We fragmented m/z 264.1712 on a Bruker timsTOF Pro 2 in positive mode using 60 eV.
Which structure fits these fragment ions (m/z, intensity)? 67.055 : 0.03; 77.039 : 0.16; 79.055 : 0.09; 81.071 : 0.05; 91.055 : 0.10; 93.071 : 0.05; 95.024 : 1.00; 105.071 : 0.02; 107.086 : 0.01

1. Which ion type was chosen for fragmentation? [M+H]+
2. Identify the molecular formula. C14H21N3O2
3. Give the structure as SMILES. O=C(NCC1CCC2(CCCCC2)O1)c1cc[nH]n1
4. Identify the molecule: N-({1-oxaspiro[4.5]decan-2-yl}methyl)-1H-pyrazole-3-carboxamide
